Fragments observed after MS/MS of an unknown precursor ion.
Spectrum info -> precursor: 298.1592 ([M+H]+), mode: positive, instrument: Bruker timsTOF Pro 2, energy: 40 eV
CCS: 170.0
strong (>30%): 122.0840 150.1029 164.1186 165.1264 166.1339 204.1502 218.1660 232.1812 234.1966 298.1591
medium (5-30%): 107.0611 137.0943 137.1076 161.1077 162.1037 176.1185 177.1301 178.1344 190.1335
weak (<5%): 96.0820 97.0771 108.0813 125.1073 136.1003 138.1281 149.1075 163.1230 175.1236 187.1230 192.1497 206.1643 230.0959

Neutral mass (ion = [M+H]+): 298.1592 - 1.0073 = 297.1519 Da.
10 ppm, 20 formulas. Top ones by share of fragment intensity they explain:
C12H17F2N7 +1.9 ppm, 74%
C14H23N3O2S +2.8 ppm, 95%
C9H21F2N7S -9.4 ppm, 61%
Fragment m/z 232.1812 (C14H22N3+) is derivable from C14H23N3O2S only; C12H17F2N7 lacks the atoms for it.
Given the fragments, C14H23N3O2S is the most plausible formula (+2.8 ppm; RDBE 5).
Assigned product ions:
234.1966 C14H24N3+, loss of sulfur dioxide (O2S)
232.1812 C14H22N3+, loss of H2O2S
204.1502 C12H18N3+, loss of C2H6O2S
166.1339 C9H16N3+, loss of C5H8O2S
164.1186 C9H14N3+, loss of C5H10O2S
150.1029 C8H12N3+, loss of C6H12O2S
122.0840 C7H10N2+, loss of C7H14NO2S
Structural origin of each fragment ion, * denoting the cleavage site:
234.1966 *CCN(CCC(*)(C)C)c1cc(CC)nc(C)n1
232.1812 *CCN(CCC(*)(C)C)c1cc(CC)nc(C)n1
204.1502 *N(CCC(*)(C)C)c1cc(CC)nc(C)n1
122.0840 *c1cc(CC)nc(C)n1
The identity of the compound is CCc1cc(N2CCC(C)(C)S(=O)(=O)CC2)nc(C)n1, formula C14H23N3O2S.
